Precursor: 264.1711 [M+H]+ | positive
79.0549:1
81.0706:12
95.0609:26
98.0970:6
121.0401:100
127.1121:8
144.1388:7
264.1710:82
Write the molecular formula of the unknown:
C14H21N3O2
Which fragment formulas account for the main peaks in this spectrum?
144.1388 C8H18NO+; 127.1121 C8H15O+; 121.0401 C6H5N2O+; 98.0970 C6H12N+; 95.0609 C5H7N2+; 81.0706 C6H9+
Structure, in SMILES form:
C(=O)(Nc1cccnc1)NC1CC(OCC)C1(C)C
Assigned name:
3-(3-ethoxy-2,2-dimethylcyclobutyl)-1-(pyridin-3-yl)urea
Instrument:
Bruker timsTOF Pro 2
CE:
20 eV
CCS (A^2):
172.5
